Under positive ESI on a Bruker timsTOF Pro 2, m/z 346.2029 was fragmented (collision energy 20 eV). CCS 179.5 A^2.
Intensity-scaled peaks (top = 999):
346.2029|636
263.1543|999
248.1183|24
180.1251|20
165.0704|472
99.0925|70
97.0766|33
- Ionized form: [M+H]+
- Major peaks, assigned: 263.1543 C18H19N2+, 165.0704 C13H9+, 99.0925 C5H11N2+
- Assignment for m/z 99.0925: C5H11N2+
- From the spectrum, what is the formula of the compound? C21H23N5
- SMILES: Cn1cnnc1CN1CCN(C2c3ccccc3-c3ccccc32)CC1
